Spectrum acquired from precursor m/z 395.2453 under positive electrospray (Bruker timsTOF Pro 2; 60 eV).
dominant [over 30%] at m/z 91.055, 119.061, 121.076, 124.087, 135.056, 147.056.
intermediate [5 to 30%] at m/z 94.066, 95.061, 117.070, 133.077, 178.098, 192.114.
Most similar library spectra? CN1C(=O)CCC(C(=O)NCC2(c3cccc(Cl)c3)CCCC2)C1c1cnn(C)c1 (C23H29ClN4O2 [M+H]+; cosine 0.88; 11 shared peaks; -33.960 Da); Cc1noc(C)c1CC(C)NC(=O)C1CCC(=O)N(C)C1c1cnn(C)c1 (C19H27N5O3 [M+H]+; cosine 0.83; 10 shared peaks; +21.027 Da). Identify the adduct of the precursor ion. [M+H]+. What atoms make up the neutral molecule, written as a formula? C23H30N4O2. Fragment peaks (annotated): 178.098 C9H12N3O+; 147.056 C8H7N2O+; 135.056 C7H7N2O+; 133.077 C8H9N2+; 124.087 C6H10N3+; 121.076 C7H9N2+; 119.061 C7H7N2+; 91.055 C7H7+. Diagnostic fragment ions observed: 91.055 = benzyl/tropylium. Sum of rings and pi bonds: 11. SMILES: CN1C(=O)CCC(C(=O)N2CCC(Cc3ccccc3)CC2)C1c1cnn(C)c1.
